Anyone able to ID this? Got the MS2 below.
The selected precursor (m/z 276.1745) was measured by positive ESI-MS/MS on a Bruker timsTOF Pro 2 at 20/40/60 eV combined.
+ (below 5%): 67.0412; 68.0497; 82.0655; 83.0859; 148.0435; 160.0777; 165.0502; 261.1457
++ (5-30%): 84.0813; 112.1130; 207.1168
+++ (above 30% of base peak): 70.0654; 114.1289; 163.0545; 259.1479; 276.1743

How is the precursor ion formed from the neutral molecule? [M+H]+. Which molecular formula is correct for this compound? C12H25N3O2S. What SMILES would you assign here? CCC1CCN(S(=O)(=O)N(C)C2CC(N)C2)CC1. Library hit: N-(3-aminocyclobutyl)-4-ethyl-N-methylpiperidine-1-sulfonamide.
